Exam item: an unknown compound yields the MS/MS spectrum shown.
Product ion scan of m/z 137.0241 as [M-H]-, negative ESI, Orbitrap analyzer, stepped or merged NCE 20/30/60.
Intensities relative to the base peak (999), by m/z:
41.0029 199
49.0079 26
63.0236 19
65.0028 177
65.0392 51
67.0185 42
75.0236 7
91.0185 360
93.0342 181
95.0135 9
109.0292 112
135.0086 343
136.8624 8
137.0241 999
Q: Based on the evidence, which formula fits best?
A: C7H6O3
Q: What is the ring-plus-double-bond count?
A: 5
Q: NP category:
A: Shikimates and Phenylpropanoids > Phenolic acids (C6-C1) > Simple phenolic acids
Q: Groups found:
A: aldehyde; phenol; benzene ring
Q: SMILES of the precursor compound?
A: O=Cc1ccc(O)cc1O
Q: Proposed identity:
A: 2,4-DIHYDROXYBENZALDEHYDE
